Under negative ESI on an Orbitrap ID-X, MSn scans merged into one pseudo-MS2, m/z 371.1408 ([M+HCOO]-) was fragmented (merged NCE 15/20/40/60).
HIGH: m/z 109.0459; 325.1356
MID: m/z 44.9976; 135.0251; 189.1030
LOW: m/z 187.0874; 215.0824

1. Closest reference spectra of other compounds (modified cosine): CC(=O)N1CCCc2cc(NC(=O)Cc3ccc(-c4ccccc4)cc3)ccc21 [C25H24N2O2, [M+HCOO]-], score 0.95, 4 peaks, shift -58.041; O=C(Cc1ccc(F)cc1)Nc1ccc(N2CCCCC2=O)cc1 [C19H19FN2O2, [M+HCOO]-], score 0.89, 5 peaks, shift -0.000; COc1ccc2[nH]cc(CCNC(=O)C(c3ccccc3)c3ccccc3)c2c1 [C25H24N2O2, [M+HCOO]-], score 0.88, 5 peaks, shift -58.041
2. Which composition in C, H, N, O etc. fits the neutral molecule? C19H19FN2O2
3. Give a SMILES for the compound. c1cc(CC(=O)Nc2ccc(C)c(N3CCCC3=O)c2)ccc1F
4. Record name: 2-(4-fluorophenyl)-N-[4-methyl-3-(2-oxopyrrolidin-1-yl)phenyl]acetamide
